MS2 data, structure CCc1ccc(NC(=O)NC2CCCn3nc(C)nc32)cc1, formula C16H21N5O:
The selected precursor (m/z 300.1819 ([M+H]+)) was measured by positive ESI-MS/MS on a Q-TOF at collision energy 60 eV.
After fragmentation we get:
68.0503 24 C4H6N+
69.0453 5 C3H5N2+
77.0391 11 C6H5+
79.0550 5 C6H7+
91.0553 4 C7H7+
93.0705 8 C7H9+
94.0653 5 C6H8N+
95.0612 3 C5H7N2+
103.0548 5 C8H7+
105.0709 4 C8H9+
120.0811 7 C8H10N+
136.0873 100 C7H10N3+
